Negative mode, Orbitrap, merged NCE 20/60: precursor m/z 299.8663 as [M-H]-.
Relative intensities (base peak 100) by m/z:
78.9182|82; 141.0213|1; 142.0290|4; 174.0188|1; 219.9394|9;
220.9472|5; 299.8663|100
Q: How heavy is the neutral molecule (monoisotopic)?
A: 300.8738
Q: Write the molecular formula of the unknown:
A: C9H5Br2NO
Q: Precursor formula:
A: C9H4Br2NO-
Q: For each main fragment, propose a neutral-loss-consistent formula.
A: 220.9472 C9H4BrNO-, 219.9394 C9H3BrNO-, 142.0290 C9H4NO-, 78.9182 Br-
Q: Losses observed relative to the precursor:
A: Br (a bromine radical) to 220.9472; BrH (hydrogen bromide) to 219.9394
Q: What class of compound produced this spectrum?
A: Indoles and derivatives
Q: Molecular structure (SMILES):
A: O=Cc1c[nH]c2cc(Br)c(Br)cc12
Q: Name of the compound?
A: 5,6-Dibromo-1H-indole-3-carbaldehyde
